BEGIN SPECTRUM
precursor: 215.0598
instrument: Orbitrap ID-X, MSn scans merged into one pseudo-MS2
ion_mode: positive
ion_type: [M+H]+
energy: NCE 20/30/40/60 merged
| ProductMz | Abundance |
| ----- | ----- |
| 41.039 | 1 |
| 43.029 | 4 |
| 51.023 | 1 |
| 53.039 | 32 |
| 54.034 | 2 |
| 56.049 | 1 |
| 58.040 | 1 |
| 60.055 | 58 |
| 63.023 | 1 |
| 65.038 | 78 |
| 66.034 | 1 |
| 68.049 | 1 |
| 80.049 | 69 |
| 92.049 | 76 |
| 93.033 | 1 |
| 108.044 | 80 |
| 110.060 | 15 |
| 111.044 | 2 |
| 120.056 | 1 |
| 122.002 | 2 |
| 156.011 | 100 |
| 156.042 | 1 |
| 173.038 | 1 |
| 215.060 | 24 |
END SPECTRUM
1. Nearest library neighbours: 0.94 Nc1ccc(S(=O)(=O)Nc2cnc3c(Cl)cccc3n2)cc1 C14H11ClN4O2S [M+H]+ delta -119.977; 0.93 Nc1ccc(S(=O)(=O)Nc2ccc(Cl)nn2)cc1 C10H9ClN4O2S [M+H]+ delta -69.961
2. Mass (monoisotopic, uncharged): 214.0524
3. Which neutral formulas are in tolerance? C7H10N4O2S (+0.4 ppm), C5H4F2N8 (-0.8 ppm), C7H7F5N2 (-1.9 ppm), C15H6N2 (-2.7 ppm), C5H12FN2O4P (+3.0 ppm); 8 CHNOPSFCl formulas within 5 ppm
4. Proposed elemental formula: C7H10N4O2S
5. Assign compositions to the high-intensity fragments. 156.011 C6H6NO2S+, 92.049 C6H6N+, 60.055 CH6N3+
6. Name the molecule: sulfaguanidine
7. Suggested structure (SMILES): NC(N)=NS(=O)(=O)c1ccc(N)cc1
